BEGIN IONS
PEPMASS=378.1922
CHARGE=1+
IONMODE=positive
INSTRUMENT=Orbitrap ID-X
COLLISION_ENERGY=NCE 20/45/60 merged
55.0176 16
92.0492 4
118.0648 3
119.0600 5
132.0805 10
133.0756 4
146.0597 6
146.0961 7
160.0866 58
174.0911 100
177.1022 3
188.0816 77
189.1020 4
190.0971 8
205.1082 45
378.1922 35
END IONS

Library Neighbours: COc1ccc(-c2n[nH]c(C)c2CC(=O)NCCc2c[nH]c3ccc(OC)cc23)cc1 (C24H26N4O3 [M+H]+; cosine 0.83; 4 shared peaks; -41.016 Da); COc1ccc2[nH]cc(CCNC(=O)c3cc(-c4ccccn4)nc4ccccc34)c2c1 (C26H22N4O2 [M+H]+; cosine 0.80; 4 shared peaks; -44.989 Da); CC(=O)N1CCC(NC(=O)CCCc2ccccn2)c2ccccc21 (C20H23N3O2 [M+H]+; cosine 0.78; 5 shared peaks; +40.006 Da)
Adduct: [M+H]+
Candidate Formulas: C21H23N5O2 (-0.7 ppm), C16H24ClN9 (+1.6 ppm), C10H28FN7O5S (-2.0 ppm), C15H29Cl2N7 (-3.2 ppm), C10H26ClF2N9O2 (-4.5 ppm); 29 CHNOPSFCl formulas within 5 ppm
Formula: C21H23N5O2
Smiles: Cc1nc2c(cc1C(=O)NC(C)c1ccc3c(c1)CCC(=O)N3)c(C)nn2C
